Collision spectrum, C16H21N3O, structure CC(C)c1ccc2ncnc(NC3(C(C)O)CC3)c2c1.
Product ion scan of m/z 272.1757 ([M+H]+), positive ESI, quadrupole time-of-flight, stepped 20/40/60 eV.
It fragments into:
272.177: 100
212.119: 85
254.166: 66
172.097: 43
170.072: 41
226.135: 29
157.076: 24
210.103: 23
171.089: 18
196.088: 15
130.064: 15
184.088: 13
187.123: 13
211.112: 12
CCS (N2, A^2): 170.4
